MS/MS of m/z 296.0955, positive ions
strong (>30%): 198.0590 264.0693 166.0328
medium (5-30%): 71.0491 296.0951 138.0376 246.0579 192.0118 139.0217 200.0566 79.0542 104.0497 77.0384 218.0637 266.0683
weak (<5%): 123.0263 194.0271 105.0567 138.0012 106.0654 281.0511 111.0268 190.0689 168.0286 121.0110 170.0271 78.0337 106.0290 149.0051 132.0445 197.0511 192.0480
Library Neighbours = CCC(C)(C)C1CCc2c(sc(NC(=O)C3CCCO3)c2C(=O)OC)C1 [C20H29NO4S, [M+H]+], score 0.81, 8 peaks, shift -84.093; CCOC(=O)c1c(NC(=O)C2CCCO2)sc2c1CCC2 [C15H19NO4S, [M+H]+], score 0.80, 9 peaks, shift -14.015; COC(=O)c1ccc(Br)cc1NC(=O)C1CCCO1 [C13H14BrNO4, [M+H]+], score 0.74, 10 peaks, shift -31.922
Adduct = [M+H]+
Candidate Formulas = C14H17NO4S (+1.3 ppm), C15H18FNS2 (+5.9 ppm), C11H19Cl2N3O2 (+9.5 ppm); 37 CHNOPSFCl formulas within 10 ppm
Formula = C14H17NO4S
Precursor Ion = C14H18NO4S+
Smiles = COC(=O)c1c(NC(=O)C2CCCO2)sc2c1CCC2
Instrument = Bruker timsTOF Pro 2
Collision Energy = stepped 20/40/60 eV
Ccs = 162.8
